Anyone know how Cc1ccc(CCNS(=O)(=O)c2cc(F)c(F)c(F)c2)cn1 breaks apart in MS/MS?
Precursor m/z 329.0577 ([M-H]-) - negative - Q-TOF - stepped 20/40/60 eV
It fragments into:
-----
106.0661 | 3
111.0050 | 10
131.0114 | 31
146.0225 | 12
147.0064 | 3
194.9734 | 16
209.9843 | 39
329.0581 | 100
-----
CCS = 169.1
